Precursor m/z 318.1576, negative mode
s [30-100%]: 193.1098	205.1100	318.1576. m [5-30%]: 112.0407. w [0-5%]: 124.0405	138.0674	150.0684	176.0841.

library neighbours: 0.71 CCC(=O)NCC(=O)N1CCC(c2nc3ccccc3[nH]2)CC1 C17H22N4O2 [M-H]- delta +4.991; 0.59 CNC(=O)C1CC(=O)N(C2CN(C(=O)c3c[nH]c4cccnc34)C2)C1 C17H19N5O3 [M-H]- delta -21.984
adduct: [M-H]-
candidate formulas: C15H21N5O3 (+1.4 ppm), C10H21F4N5O2 (+5.4 ppm), C15H24ClF2N3 (+6.9 ppm), C13H20F3N5O (+9.0 ppm); 21 CHNOPSFCl formulas within 10 ppm
formula: C15H21N5O3
smiles: CNC(=O)C1CC(=O)N(C2CN(C(=O)c3nc(C)[nH]c3C)C2)C1
instrument: Bruker timsTOF Pro 2
collision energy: 20 eV
ccs: 187.0
